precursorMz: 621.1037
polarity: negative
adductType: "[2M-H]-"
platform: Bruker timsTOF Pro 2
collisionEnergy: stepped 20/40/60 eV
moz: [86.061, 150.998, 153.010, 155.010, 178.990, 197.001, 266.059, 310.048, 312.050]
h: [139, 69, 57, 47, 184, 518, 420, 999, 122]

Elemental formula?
C14H14ClNO5
Assign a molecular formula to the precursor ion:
C28H27Cl2N2O10-
What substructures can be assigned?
carboxylic acid; amide; benzene ring; morpholine; aryl chloride
Can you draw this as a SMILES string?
O=C(O)C1COCCN1C(=O)C1Cc2cc(Cl)ccc2O1
